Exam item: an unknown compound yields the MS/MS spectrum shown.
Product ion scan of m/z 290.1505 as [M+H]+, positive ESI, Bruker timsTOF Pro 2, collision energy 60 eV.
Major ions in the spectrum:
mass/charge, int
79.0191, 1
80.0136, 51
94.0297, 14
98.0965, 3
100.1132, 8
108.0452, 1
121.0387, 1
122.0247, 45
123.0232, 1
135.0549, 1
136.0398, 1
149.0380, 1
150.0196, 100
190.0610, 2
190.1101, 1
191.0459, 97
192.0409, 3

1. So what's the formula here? C15H19N3O3
2. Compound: 5-(azepane-1-carbonyl)-3,6-dimethyl-3H,4H-furo[2,3-d]pyrimidin-4-one
3. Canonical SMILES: Cc1oc2ncn(C)c(=O)c2c1C(=O)N1CCCCCC1
